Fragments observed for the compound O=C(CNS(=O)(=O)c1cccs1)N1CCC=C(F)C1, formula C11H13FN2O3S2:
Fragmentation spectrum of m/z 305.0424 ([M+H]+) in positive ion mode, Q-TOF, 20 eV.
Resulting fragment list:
221.040 100
146.957 9
175.984 8
102.072 6
305.043 6
100.056 3
193.045 3
259.038 3
287.033 3
149.002 2
128.051 2
CCS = 163.9
